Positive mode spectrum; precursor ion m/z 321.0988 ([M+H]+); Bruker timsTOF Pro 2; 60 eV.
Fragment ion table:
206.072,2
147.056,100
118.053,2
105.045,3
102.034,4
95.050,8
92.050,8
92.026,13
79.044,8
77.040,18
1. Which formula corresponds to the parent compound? C17H12N4O3
2. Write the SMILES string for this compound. COc1ccc(-c2noc(-c3cc(-c4ccncc4)on3)n2)cc1
3. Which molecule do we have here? 4-{3-[3-(4-methoxyphenyl)-1,2,4-oxadiazol-5-yl]-1,2-oxazol-5-yl}pyridine
